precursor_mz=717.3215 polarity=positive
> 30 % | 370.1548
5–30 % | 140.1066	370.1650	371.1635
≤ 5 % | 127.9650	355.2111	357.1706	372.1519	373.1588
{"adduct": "[2M+Na]+", "formula": "C18H25N3O2S", "fragments": "140.1066 C8H14NO+", "smiles": "CCNC(=O)C1(NCC(=O)N2CCSc3ccccc32)CCCC1", "name": "1-{[2-(3,4-dihydro-2H-1,4-benzothiazin-4-yl)-2-oxoethyl]amino}-N-ethylcyclopentane-1-carboxamide", "instrument": "Bruker timsTOF Pro 2", "collision_energy": "60 eV", "ccs": "266.6"}
